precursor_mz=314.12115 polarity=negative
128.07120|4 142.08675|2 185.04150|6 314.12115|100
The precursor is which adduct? [M-H]-
Best-fit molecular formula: C15H19F2NO4
Peak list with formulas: 185.04150 C9H7F2O2-; 128.07120 C6H10NO2-
Translate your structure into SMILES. O=C(O)CCCN1CCOC(c2ccc(OC(F)F)cc2)C1
Instrument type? Orbitrap ID-X
Collision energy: NCE 20%
